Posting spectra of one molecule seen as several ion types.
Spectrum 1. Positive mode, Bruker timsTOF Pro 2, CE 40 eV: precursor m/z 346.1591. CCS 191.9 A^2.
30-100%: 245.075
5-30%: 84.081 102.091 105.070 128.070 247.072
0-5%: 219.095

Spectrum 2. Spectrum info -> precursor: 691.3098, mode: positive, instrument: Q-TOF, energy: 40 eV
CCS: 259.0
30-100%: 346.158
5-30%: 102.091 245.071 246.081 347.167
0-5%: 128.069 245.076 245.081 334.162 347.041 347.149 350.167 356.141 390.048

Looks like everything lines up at 345.1518 from 346.1591 as [M+H]+; 345.1513 from 691.3098 as [2M+H]+ neutral.
FORMULA: C18H23N3O2S
FRAGMENTS: from the [2M+H]+ precursor, 346.158 C18H24N3O2S+, 245.076 C13H13N2OS+, 128.069 C6H10NO2+, 102.091 C5H12NO+
SMILES: Cc1cccc(Cc2sc(NC(=O)N3CCC(O)CC3)nc2C)c1
